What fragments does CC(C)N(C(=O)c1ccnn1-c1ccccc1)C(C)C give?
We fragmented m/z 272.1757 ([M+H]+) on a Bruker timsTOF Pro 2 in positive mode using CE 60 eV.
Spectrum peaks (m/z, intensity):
[77.0394, 100]; [89.0393, 30]; [91.0546, 98]; [116.0501, 53]; [117.0577, 41]; [118.0655, 45]
[142.0534, 19]; [145.0769, 26]
